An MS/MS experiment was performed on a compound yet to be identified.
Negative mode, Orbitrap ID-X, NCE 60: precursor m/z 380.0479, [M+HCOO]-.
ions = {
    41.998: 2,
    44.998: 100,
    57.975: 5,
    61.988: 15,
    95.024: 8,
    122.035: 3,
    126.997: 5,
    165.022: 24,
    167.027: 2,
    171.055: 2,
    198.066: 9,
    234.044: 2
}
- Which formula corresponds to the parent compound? C15H14ClN3O2S
- Annotation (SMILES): O=C(CC1CSc2nccc(=O)n21)NCc1ccccc1Cl
